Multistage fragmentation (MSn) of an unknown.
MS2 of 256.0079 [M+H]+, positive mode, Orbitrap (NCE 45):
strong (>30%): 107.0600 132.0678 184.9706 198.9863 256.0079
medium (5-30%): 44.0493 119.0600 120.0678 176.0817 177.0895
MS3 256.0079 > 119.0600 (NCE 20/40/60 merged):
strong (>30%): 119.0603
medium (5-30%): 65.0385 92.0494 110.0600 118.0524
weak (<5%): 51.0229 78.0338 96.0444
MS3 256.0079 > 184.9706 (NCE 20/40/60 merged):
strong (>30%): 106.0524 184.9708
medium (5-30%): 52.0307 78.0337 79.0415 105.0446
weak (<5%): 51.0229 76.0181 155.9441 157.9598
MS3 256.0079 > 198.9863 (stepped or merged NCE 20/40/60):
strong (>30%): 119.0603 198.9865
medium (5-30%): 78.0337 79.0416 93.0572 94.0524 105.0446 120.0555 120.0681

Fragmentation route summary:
C9H11BrN3O+ -(C2H4BrNO)-> C7H7N2+
C9H11BrN3O+ -(C3H5NO)-> C6H6BrN2+
C9H11BrN3O+ -(C2H3NO)-> C7H8BrN2+
Formula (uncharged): C9H10BrN3O
Suggested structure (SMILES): O=C1CN(c2cncc(Br)c2)CCN1
